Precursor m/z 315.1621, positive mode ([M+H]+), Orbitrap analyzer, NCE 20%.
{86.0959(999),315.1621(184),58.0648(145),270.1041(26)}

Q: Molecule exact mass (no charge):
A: 314.1550
Q: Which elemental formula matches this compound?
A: C19H23ClN2
Q: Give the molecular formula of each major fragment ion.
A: 86.0959 C5H12N+; 58.0648 C3H8N+
Q: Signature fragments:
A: 58.0648 = dimethyliminium
Q: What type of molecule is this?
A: Organoheterocyclic compounds > Benzazepines > Dibenzazepines
Q: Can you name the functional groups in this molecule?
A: tertiary amine; aniline nitrogen; benzene ring; aryl chloride
Q: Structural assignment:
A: CN(C)CCCN1c2ccccc2CCc2ccc(Cl)cc21
Q: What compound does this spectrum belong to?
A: clomipramine
